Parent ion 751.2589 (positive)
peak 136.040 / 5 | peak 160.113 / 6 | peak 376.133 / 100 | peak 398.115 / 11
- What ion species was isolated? [2M+H]+
- What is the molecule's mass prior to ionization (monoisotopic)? 375.1253
- Elemental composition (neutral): C18H21N3O4S
- Annotate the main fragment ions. 136.040 C7H6NO2+
- Present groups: amide, methoxy, sulfonamide, benzene ring, pyridine, pyrrolidine
- Resolved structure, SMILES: C1CCN(S(=O)(=O)c2ccc(CNC(=O)c3ncccc3OC)cc2)C1
- Name: 3-methoxy-N-{[4-(pyrrolidine-1-sulfonyl)phenyl]methyl}pyridine-2-carboxamide
- MS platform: Bruker timsTOF Pro 2
- CE: 40 eV
- CCS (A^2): 250.6
